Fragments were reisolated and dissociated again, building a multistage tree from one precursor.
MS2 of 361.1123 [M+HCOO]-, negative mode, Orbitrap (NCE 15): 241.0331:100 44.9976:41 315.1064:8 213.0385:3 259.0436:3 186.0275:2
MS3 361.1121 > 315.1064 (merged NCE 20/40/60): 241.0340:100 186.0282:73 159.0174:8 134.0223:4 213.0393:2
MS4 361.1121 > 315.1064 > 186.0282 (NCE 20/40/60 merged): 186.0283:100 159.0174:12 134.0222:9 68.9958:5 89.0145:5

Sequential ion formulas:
C14H16F3N4O4- -(CH2O2)-> C13H14F3N4O2- -(C6H11NO2)-> C7H3F3N3-
1. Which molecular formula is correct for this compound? C13H15F3N4O2
2. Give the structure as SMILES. O=C(NCc1nnc2cc(C(F)(F)F)ccn12)OC(C)(C)C
